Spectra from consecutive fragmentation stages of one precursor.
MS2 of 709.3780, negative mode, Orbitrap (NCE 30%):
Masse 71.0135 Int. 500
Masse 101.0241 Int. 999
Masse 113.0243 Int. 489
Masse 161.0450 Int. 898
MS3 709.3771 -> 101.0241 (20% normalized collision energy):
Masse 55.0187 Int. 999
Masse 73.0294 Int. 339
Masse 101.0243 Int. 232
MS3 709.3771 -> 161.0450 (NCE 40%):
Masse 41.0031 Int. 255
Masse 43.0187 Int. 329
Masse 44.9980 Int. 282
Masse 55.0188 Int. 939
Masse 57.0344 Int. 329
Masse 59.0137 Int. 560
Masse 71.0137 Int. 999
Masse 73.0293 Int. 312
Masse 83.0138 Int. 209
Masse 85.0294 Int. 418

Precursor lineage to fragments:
C37H57O13- -(C33H52O10)-> C4H5O3-
C37H57O13- -(C31H48O8)-> C6H9O5-
Fragmented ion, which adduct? [M+HCOO]-. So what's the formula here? C36H56O11. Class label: Lipids and lipid-like molecules > Steroids and steroid derivatives. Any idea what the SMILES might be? C=C(C)CCC(=O)C(C)(O)C1C(O)CC2(C)C3CC=C4C(CC(O)C(OC5OC(CO)C(O)C(O)C5O)C4(C)C)C3(C)C(=O)CC12C.
